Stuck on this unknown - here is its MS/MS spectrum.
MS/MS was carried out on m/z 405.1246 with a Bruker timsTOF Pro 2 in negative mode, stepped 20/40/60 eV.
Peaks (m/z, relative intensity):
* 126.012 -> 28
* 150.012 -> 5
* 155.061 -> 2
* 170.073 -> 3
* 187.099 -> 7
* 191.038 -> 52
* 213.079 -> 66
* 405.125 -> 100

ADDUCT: [M-H]-
FORMULA: C21H19ClN6O
SMILES: Cc1nc(-c2ccc(C)c(NC(=O)c3cnn(-c4cccc(Cl)c4)c3C)c2)n[nH]1
